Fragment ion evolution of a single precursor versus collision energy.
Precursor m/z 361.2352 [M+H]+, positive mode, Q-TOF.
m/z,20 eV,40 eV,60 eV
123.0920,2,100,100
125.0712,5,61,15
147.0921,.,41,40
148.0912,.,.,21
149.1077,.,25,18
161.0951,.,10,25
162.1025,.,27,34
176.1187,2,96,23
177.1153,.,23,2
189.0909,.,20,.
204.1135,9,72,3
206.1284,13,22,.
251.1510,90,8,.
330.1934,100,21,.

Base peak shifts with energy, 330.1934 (C17H24N5O2+) first, then 123.0920 (C7H11N2+) at the top of the ramp.
1. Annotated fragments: 330.1934 C17H24N5O2+, 251.1510 C12H19N4O2+, 206.1284 C11H16N3O+, 204.1135 C11H14N3O+, 177.1153 C9H13N4+, 176.1187 C10H14N3+, 162.1025 C9H12N3+, 149.1077 C9H13N2+
2. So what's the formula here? C18H28N6O2
3. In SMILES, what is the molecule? Cc1nn(C)c(C)c1C1C(NCc2noc(C(C)(C)C)n2)CC(=O)N1C
